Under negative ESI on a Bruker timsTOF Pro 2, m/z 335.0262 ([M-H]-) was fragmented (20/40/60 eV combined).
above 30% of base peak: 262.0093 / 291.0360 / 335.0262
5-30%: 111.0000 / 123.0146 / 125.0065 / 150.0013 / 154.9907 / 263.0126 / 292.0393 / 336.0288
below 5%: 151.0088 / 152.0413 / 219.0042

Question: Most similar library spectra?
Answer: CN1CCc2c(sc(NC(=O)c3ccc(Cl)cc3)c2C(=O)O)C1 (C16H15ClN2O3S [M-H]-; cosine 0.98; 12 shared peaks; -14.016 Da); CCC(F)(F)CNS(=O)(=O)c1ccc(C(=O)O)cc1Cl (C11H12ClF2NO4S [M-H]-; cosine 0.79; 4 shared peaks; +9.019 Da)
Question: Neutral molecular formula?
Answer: C15H13ClN2O3S
Question: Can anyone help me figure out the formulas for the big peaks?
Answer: 291.0360 C14H12ClN2OS-, 262.0093 C13H9ClNOS-, 150.0013 C7H4NOS-, 125.0065 C6H5OS-, 123.0146 C6H5NS-, 111.0000 C6H4Cl-
Question: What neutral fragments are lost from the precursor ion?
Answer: CO2 (carbon dioxide) to 291.0360
Question: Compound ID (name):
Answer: 2-(4-chlorobenzamido)-4H,5H,6H,7H-thieno[2,3-c]pyridine-3-carboxylic acid
Question: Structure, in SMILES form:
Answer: O=C(Nc1sc2c(c1C(=O)O)CCNC2)c1ccc(Cl)cc1
